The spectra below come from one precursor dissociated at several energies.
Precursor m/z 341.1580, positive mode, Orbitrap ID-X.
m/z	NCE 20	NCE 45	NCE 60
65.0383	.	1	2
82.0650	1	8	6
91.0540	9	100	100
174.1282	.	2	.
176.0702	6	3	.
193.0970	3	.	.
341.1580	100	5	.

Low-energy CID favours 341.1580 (C16H20F3N4O+), whereas high-energy CID favours 91.0540 (C7H7+).
{"adduct": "[M+H]+", "formula": "C16H19F3N4O", "smiles": "n1c(C(F)(F)F)n(C)c(=O)n1C1CCN(Cc2ccccc2)CC1"}
